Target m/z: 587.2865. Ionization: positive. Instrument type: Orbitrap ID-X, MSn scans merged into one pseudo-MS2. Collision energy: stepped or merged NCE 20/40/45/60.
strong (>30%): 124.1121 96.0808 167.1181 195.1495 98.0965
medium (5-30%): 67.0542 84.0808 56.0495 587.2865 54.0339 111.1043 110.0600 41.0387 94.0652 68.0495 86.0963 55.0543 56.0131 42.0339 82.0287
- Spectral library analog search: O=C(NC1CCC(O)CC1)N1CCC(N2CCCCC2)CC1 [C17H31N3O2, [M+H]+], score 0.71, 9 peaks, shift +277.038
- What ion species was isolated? [M+H]+
- If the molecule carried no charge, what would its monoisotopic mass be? 586.2791
- Possible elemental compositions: C33H38N4O6 (+0.2 ppm), C26H44ClN6O5P (-1.2 ppm), C31H35FN8O3 (-4.1 ppm), C25H48ClF5N2OS2 (-4.2 ppm), C24H40F5N6O3P (-4.7 ppm); 230 CHNOPSFCl formulas within 5 ppm
- What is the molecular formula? C33H38N4O6
- Main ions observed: 167.1181 C9H15N2O+, 124.1121 C8H14N+, 96.0808 C6H10N+
- NP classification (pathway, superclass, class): Alkaloids; Tryptophan alkaloids
- What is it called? irinotecan
- Give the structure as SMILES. c12cc(OC(=O)N3CCC(N4CCCCC4)CC3)ccc1nc1c(c2CC)Cn2c-1cc1c(c2=O)COC(=O)C1(O)CC
